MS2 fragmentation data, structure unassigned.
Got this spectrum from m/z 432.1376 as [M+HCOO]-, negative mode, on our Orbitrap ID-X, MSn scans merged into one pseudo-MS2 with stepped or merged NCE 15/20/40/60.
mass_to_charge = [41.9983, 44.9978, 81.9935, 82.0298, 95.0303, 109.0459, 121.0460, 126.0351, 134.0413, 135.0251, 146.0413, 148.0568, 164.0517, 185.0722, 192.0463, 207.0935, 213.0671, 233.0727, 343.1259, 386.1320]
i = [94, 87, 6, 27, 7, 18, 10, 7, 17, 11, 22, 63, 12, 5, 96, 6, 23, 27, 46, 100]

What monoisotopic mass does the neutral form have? 387.1394. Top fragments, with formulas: 386.1320 C20H18F2N3O3-; 343.1259 C19H17F2N2O2-; 192.0463 C10H7FNO2-; 148.0568 C9H7FN-; 41.9983 CNO-. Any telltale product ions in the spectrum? 41.9983 = cyanate. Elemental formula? C20H19F2N3O3. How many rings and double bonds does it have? 12. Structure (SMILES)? O=C(Cc1cccc(F)c1)NCC(=O)N1CCNC(=O)C1c1ccccc1F.
